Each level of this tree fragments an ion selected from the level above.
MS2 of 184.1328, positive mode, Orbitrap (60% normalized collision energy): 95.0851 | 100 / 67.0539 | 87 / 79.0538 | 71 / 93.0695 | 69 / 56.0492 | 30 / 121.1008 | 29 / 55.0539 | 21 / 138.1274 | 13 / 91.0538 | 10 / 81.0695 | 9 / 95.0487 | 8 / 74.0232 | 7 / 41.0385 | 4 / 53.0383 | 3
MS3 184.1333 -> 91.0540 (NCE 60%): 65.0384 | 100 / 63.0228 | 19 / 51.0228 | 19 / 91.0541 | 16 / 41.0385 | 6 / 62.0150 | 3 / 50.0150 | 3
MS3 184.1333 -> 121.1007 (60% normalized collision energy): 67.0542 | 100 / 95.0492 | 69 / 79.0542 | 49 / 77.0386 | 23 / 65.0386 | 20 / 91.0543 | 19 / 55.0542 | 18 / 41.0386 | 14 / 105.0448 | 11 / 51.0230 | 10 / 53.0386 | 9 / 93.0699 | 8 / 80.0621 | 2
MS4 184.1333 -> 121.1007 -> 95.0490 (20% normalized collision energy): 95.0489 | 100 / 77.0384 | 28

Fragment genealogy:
C10H18NO2+ -(C3H11NO2)-> C7H7+
C10H18NO2+ -(CH5NO2)-> C9H13+
1. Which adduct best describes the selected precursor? [M+H]+
2. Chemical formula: C10H17NO2
3. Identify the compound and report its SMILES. O=C(O)C1CCC2CCCCC2N1
